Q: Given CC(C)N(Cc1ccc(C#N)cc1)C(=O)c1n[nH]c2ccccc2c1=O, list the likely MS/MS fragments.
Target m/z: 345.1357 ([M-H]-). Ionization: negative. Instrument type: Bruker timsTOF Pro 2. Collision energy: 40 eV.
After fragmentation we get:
<masses>116.0385 144.0327 145.0407 242.0732 283.0634 284.0712</masses>
<heights>1.00 0.09 0.30 0.23 0.21 0.63</heights>
<label>"C7H4N2-" "C8H4N2O-" "C8H5N2O-" "C16H8N3-" "C17H7N4O-" ""</label>
CCS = 186.2
